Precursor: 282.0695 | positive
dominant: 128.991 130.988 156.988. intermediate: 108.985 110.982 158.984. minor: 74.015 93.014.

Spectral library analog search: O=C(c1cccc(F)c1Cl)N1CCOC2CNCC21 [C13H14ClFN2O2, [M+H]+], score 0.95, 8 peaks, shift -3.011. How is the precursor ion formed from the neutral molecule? [M+H-CH3OH]+. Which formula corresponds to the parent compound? C15H17ClFNO3. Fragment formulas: 128.991 C6H3ClF+, 93.014 C6H2F+, 74.015 C6H2+. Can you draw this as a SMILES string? COC(=O)CC1CCCCN1C(=O)c1cc(Cl)ccc1F. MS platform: Bruker timsTOF Pro 2. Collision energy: 60 eV. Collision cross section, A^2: 158.1.
